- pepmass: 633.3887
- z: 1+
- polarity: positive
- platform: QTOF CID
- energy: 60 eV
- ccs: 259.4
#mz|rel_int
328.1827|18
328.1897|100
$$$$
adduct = [2M+H]+
neutral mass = 316.1899
formula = C17H24N4O2
